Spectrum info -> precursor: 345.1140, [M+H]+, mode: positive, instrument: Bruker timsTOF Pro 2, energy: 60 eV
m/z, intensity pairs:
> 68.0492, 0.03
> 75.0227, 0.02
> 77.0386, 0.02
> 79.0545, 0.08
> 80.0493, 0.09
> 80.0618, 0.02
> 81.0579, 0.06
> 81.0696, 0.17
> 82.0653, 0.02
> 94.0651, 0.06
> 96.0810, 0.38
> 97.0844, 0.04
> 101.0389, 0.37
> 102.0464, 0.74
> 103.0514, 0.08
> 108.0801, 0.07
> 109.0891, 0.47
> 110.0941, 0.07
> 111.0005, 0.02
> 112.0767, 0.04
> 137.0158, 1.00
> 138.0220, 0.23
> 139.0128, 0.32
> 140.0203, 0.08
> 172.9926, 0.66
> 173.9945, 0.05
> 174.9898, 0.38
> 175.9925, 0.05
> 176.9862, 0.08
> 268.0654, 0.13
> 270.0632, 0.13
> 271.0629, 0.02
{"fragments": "268.0654 C14H16Cl2N+, 172.9926 C8H7Cl2+, 137.0158 C8H6Cl+, 109.0891 C7H11N+, 102.0464 C8H6+, 101.0389 C8H5+, 96.0810 C6H10N+, 81.0696 C6H9+", "formula": "C16H22Cl2N2O2", "smiles": "CNC(=O)CC1(O)CCCN(CCc2cc(Cl)cc(Cl)c2)C1"}
